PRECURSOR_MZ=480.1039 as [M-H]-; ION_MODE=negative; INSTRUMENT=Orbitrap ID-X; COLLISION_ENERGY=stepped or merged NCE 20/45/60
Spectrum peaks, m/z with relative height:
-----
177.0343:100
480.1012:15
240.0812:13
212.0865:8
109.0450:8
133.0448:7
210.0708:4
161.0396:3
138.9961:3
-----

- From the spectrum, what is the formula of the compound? C24H20FN3O5S
- What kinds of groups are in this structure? ester, lactam, ketone, benzene ring, pyridine, thiazole, aryl fluoride
- 2D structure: CCOC(=O)c1sc(N2C(=O)C(=O)C(=C(O)c3ccc(C)c(F)c3)C2c2cccnc2)nc1C
